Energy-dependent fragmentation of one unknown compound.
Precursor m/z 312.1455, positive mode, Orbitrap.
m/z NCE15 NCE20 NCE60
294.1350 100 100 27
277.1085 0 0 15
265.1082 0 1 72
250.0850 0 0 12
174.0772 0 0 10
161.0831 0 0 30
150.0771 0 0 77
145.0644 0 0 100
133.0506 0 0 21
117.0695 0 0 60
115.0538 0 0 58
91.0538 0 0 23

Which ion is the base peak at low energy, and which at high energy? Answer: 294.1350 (C16H16N5O+) and 145.0644 (C10H9O+), respectively.
Question: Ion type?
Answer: [M+H]+
Question: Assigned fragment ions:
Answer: 294.1350 C16H16N5O+, 277.1085 C16H13N4O+, 265.1082 C15H13N4O+, 174.0772 C8H8N5+, 150.0771 C6H8N5+, 145.0644 C10H9O+, 133.0506 C6H5N4+, 117.0695 C9H9+
Question: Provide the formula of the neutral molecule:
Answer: C16H17N5O2
Question: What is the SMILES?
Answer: n1cn(C)c2ncnc(NCC(O)c3ccc4c(c3)CCO4)c12
